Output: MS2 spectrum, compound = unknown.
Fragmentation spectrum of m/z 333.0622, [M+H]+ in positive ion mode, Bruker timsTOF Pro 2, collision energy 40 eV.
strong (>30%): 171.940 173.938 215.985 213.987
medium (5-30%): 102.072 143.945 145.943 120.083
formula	C13H18BrFN2O2
smiles	c1(C(=O)N2CC(F)CC2CO)cc(Br)cn1C(C)C
